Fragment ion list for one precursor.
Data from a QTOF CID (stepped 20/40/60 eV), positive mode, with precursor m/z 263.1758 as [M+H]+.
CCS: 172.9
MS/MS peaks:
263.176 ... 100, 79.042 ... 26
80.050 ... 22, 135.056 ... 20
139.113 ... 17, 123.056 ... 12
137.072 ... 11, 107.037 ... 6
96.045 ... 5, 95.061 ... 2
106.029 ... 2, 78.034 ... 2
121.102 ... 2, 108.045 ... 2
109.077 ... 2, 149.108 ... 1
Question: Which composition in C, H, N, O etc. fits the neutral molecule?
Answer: C15H22N2O2
Question: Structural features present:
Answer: amide; pyridine
Question: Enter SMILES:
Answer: CC(C)(C)C1OCCC1CNC(=O)c1ccncc1
